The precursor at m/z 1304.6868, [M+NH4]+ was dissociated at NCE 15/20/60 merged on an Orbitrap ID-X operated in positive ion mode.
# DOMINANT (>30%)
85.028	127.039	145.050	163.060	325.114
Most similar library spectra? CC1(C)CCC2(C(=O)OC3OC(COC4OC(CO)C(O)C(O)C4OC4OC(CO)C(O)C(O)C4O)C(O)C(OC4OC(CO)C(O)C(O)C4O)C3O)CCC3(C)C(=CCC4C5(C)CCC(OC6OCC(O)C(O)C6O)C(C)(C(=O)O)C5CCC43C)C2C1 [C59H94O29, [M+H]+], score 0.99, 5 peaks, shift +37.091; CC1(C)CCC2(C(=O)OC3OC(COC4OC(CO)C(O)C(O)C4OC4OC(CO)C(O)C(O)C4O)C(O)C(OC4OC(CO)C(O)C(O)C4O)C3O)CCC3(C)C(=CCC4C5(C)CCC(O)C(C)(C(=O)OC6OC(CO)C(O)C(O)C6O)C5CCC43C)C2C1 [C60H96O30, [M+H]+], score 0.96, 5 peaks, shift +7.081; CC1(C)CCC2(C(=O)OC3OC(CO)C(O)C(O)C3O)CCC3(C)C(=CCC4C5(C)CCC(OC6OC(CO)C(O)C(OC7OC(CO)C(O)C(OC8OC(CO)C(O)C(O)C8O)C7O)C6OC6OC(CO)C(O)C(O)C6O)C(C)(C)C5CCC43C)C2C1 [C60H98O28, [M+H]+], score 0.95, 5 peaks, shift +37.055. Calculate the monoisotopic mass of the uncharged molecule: 1286.6507. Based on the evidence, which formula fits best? C60H102O29. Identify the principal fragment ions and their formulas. 325.114 C12H21O10+; 163.060 C6H11O5+; 145.050 C6H9O4+; 127.039 C6H7O3+; 85.028 C4H5O2+. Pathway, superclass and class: Terpenoids / Triterpenoids. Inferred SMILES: CC(CCC(OC1OC(COC2OC(CO)C(O)C(O)C2O)C(O)C(O)C1OC1OC(CO)C(O)C(O)C1O)C(C)(C)O)C1CCC2(C)C3CC=C4C(CCC(OC5OC(COC6OC(CO)C(O)C(O)C6O)C(O)C(O)C5O)C4(C)C)C3(C)C(O)CC12C. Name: Mogroside V. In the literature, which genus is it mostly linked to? Siraitia.
